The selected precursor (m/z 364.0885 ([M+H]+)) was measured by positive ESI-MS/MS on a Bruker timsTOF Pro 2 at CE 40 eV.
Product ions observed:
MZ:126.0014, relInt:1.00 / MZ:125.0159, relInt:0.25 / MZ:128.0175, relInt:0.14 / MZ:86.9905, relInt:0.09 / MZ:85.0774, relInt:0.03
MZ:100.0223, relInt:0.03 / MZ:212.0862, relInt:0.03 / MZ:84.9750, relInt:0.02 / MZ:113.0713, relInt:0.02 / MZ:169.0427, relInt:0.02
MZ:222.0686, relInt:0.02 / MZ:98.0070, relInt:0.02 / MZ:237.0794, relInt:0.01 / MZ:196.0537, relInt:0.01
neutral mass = 363.0808
precursor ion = C17H19ClN3O2S+
fragments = 128.0175 C5H6NOS+, 126.0014 C5H4NOS+, 125.0159 C7H6Cl+, 85.0774 C4H9N2+
diagnostic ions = 125.0159 = chlorobenzyl
formula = C17H18ClN3O2S
rdbe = 10
groups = amide; benzene ring; piperazine; aryl chloride
smiles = Cc1nscc1C(=O)N1CCN(C(=O)Cc2cccc(Cl)c2)CC1
name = 2-(3-chlorophenyl)-1-[4-(3-methyl-1,2-thiazole-4-carbonyl)piperazin-1-yl]ethan-1-one
